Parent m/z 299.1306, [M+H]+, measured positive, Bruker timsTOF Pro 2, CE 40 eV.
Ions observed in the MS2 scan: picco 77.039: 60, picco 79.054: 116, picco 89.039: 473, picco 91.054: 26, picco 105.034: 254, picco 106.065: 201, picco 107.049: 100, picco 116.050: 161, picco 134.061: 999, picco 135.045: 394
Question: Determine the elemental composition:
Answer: C16H15FN4O
Question: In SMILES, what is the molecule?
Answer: Cn1c(NC(=O)c2ccc(CN)cc2)nc2cc(F)ccc21
